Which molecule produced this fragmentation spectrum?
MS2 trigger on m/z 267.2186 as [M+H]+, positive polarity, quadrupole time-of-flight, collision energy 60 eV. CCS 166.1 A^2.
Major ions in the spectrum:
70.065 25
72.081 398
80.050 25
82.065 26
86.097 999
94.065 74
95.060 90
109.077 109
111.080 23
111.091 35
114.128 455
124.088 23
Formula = C14H26N4O
Smiles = CCCN(CCC)CC(=O)Nc1c(C)nn(C)c1C
Name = 2-(dipropylamino)-N-(1,3,5-trimethyl-1H-pyrazol-4-yl)acetamide
